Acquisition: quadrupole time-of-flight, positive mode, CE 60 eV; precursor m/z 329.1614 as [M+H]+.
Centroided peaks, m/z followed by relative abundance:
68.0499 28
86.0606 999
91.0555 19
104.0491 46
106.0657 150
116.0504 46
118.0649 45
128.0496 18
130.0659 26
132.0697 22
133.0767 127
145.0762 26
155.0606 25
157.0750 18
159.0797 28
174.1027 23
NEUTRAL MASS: 328.1535
FRAGMENTS: 86.0606 C4H8NO+
FORMULA: C17H20N4O3
RDBE: 10
SMILES: CC(=O)N1CCOC(C(=O)Nc2cn(C)nc2-c2ccccc2)C1
